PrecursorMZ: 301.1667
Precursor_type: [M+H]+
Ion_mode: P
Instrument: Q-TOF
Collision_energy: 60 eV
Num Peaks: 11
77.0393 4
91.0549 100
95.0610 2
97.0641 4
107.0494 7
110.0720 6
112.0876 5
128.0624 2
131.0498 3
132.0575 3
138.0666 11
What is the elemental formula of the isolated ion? C16H21N4O2+
For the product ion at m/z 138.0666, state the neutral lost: C10H13NO
Neutral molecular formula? C16H20N4O2
Substructure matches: urea; benzene ring; pyrazole
Enter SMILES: Cc1cc(NC(=O)NC(C)C2COc3ccccc32)nn1C
Exam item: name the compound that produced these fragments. 1-[1-(2,3-dihydro-1-benzofuran-3-yl)ethyl]-3-(1,5-dimethyl-1H-pyrazol-3-yl)urea
